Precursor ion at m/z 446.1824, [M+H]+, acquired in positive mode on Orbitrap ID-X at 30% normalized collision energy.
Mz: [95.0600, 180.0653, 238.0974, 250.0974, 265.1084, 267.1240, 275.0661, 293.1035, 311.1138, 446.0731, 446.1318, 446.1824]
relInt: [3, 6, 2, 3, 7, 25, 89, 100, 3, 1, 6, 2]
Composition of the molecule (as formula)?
C24H23N5O4
Proposed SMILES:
COc1cc(NC(=O)N2CCc3c(nc4cc(-c5ccccc5)[nH]n4c3=O)C2)cc(OC)c1
